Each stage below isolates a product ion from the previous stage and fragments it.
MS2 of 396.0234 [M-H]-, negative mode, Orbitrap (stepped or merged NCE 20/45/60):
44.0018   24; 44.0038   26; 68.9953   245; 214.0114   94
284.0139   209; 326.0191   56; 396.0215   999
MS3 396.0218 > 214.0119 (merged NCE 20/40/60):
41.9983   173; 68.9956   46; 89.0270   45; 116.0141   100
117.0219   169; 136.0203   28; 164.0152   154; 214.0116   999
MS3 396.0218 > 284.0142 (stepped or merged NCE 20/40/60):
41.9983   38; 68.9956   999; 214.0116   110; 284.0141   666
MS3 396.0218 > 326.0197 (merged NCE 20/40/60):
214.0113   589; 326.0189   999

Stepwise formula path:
C16H9ClF6NO2- -(C7H6ClF3)-> C9H3F3NO2-
C16H9ClF6NO2- -(CHF3)-> C15H8ClF3NO2-
formula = C16H10ClF6NO2
smiles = O=C(Nc1ccc(C(O)(C(F)(F)F)C(F)(F)F)cc1)c1ccccc1Cl
